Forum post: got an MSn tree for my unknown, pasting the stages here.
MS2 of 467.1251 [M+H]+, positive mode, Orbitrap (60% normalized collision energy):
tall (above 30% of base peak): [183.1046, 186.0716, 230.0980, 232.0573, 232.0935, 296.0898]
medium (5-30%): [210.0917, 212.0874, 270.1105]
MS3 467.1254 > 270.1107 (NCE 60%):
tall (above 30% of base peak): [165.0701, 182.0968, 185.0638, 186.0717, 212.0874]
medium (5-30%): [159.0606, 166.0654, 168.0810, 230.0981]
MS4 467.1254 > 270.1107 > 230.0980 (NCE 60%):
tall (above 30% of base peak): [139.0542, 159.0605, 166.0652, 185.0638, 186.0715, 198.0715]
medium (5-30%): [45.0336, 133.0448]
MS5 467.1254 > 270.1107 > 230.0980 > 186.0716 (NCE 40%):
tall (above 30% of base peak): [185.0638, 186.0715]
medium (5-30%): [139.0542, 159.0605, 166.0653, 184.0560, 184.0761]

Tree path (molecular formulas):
C22H22F3N2O4S+ -(C8H7NO3S)-> C14H15F3NO+ -(F2H2)-> C14H13FNO+ -(C2H4O)-> C12H9FN+
{"formula": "C22H21F3N2O4S", "smiles": "Cc1c(C(=O)Nc2ccc(S(C)(=O)=O)cc2)cn(CCO)c1-c1ccccc1C(F)(F)F", "name": "Esaxerenone"}
